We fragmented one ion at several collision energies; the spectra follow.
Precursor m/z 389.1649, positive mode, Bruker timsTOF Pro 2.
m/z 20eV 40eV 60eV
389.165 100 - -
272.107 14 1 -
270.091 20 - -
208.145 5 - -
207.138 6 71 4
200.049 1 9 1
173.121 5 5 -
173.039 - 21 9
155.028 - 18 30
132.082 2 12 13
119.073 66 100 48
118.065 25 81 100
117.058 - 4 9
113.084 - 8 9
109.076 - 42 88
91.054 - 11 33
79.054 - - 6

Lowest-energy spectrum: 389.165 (C19H25N4O3S+) on top. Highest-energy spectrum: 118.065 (C8H8N+) on top.
{"adduct": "[M+H]+", "fragments": "155.028 C6H7N2OS+; 119.073 C8H9N+; 118.065 C8H8N+; 109.076 C6H9N2+; 91.054 C7H7+", "formula": "C19H24N4O3S", "smiles": "Cc1nn(CC(=O)NCC2CC2)c(C)c1S(=O)(=O)N1CCc2ccccc21"}
